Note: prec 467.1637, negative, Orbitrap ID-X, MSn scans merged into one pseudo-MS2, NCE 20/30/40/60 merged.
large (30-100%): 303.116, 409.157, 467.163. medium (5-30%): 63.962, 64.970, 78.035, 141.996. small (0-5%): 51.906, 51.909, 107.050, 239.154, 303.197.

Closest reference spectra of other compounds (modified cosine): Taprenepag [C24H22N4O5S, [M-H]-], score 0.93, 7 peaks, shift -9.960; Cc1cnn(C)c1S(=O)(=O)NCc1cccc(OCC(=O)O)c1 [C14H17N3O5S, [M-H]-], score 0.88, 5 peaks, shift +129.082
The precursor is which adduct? [M-H]-
Formula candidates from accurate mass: C18H30F6N2OS2 (+1.3 ppm), C23H30F2N2O2S2 (-1.5 ppm), C25H28N2O5S (-2.0 ppm), C23H22F2N6O3 (-2.5 ppm), C19H33ClF4O4S (-3.1 ppm); 149 CHNOPSFCl formulas within 5 ppm
Formula: C25H28N2O5S
Annotated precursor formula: C25H27N2O5S-
Candidate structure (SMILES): CC(C)(C)c1ccc(CN(Cc2cccc(OCC(=O)O)c2)S(=O)(=O)c2cccnc2)cc1
So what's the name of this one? Evatanepag
